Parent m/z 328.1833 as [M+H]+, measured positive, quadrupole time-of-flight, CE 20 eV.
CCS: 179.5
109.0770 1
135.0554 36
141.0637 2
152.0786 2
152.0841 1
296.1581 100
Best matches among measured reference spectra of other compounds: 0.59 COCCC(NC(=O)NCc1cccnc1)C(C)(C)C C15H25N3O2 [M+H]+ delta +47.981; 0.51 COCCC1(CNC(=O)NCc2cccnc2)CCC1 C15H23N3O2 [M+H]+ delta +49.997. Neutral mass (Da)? 327.1758. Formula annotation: C16H23F2N3O2. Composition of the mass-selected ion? C16H24F2N3O2+. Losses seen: CH4O (methanol) to 296.1581. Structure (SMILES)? COC1(CNC(=O)c2cnn(C3CC3)c2)CCC(C(F)F)CC1.
